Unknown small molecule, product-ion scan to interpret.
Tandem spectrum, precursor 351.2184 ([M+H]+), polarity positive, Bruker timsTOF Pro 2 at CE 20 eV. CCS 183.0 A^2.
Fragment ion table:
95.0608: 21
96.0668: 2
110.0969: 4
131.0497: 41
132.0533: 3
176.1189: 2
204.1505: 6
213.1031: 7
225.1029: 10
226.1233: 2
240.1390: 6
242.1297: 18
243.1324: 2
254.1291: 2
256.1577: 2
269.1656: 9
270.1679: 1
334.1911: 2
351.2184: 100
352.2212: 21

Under [M+H]+, neutral M equals 351.2184 - 1.0073 = 350.2111 Da.
There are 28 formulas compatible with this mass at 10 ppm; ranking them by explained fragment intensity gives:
C21H26N4O +1.3 ppm, 80%
C11H24F2N10O +2.5 ppm, 54%
C13H28ClFN8 +0.5 ppm, 49%
Taking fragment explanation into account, C21H26N4O ranks highest (+1.3 ppm; RDBE 11).
What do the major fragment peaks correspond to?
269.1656 C17H21N2O+, loss of C4H6N2
242.1297 C14H16N3O+, loss of C7H11N
225.1029 C14H13N2O+, loss of C7H14N2
131.0497 C9H7O+, loss of C12H20N4
95.0608 C5H7N2+, loss of C16H20N2O
Structural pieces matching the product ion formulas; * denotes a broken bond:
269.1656 *CN(Cc1cc2ccccc2o1)C1CC12CCNCC2
242.1297 *N(Cc1cc2ccccc2o1)Cc1nccn1C
131.0497 *Cc1cc2ccccc2o1
95.0608 *Cc1nccn1C
Formula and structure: C21H26N4O; Cn1ccnc1CN(Cc1cc2ccccc2o1)C1CC12CCNCC2
